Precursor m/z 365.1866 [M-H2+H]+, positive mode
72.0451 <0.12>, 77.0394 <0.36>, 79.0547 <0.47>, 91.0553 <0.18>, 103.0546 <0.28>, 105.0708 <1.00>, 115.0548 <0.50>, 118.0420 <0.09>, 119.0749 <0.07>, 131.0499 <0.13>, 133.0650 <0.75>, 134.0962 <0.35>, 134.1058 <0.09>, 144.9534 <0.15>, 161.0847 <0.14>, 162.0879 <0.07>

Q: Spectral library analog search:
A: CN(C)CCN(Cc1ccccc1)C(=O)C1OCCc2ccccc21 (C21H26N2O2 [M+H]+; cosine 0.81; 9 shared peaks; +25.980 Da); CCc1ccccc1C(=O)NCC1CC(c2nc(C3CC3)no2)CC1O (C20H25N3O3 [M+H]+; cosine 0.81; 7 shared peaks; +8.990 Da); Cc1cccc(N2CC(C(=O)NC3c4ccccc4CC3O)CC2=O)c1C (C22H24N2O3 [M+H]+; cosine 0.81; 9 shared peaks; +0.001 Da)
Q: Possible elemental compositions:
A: C14H28ClFN6O2 (+0.9 ppm), C22H26N2O3 (+1.7 ppm), C20H23FN6 (-5.1 ppm), C11H26N8O6 (-7.0 ppm), C9H26ClF3N10 (-9.0 ppm); 51 CHNOPSFCl formulas within 10 ppm
Q: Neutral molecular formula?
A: C22H26N2O3
Q: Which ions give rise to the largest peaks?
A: 133.0650 C9H9O+, 115.0548 C9H7+, 105.0708 C8H9+, 79.0547 C6H7+, 77.0394 C6H5+
Q: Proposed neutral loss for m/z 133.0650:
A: C13H16N2O2
Q: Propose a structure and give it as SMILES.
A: CCN(Cc1ccc(C(=O)N(C)C)cc1)C(=O)C1OCCc2ccccc21
Q: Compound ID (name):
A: N-{[4-(dimethylcarbamoyl)phenyl]methyl}-N-ethyl-3,4-dihydro-1H-2-benzopyran-1-carboxamide
Q: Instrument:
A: Bruker timsTOF Pro 2
Q: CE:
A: 60 eV
Q: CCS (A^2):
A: 180.9
